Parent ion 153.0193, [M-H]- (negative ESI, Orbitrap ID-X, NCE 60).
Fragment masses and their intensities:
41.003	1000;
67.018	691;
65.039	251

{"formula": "C7H6O4", "fragments": "65.039 C5H5-", "np_class": "Shikimates and Phenylpropanoids > Phenolic acids (C6-C1) > Simple phenolic acids", "name": "2,4-dihydroxybenzoic acid", "smiles": "O=C(O)c1ccc(O)cc1O", "reported_from": "Olea europaea"}
